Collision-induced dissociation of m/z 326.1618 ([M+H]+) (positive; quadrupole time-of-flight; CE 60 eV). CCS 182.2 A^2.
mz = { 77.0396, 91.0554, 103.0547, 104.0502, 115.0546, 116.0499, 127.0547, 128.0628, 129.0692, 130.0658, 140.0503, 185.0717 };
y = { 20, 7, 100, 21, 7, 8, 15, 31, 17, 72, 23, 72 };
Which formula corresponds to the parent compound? C17H19N5O2. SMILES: CC(=O)NC(C)(C)c1noc(-c2[nH]nc(-c3ccccc3)c2C)n1.
